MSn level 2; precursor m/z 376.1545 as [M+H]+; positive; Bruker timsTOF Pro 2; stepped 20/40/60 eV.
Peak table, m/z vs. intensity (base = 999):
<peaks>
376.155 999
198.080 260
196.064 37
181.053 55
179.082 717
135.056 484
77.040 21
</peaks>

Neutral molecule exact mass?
375.1462
Elemental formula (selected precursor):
C18H23ClN5O2+
Give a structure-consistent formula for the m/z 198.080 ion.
C9H13ClN3+
Based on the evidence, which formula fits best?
C18H22ClN5O2
Anyone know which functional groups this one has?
amide, piperidine, pyrazole, pyrimidine, aryl chloride
Structure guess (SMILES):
C1CN(C(=O)c2n[nH]c3c2CC(C)OC3C)CCC1c1ncc(Cl)cn1
Name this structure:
rac-5-chloro-2-{1-[(5R,7S)-5,7-dimethyl-1H,4H,5H,7H-pyrano[3,4-c]pyrazole-3-carbonyl]piperidin-4-yl}pyrimidine
